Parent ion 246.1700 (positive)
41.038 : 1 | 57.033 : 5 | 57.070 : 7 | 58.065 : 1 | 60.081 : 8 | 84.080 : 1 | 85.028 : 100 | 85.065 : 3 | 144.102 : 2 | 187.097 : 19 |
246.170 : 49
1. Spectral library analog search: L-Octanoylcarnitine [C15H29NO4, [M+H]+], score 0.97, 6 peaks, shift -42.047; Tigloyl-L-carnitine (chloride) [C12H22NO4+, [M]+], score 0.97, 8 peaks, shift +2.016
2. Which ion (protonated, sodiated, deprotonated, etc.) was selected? [M]+
3. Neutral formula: C12H24NO4+
4. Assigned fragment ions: 187.097 C9H15O4+, 85.028 C4H5O2+, 60.081 C3H10N+, 57.070 C4H9+, 57.033 C3H5O+
5. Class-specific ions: 85.028 = acylcarnitine marker, 60.081 = protonated trimethylamine, 57.070 = butyl cation
6. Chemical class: Organonitrogen compounds / Quaternary ammonium salts
7. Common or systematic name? isovaleryl-l-carnitine
8. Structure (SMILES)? CC(C)CC(=O)OC(CC(=O)O)C[N+](C)(C)C
9. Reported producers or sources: Panax ginseng
10. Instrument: Orbitrap ID-X
11. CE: merged NCE 20/30/60
